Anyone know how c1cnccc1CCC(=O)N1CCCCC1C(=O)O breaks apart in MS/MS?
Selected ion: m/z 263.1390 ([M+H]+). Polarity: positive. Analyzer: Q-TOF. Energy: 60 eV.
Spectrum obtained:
BIG PEAKS (>30%): [106.066 [C7H8N+] / 93.058 [C6H7N+]]
MID-SIZE PEAKS (5-30%): [77.038 [C6H5+] / 78.034 [C5H4N+] / 84.080 [C5H10N+] / 79.054 [C6H7+] / 152.071 [C8H10NO2+]]
SMALL PEAKS (<5%): [80.049 [C5H6N+]]
CCS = 161.0
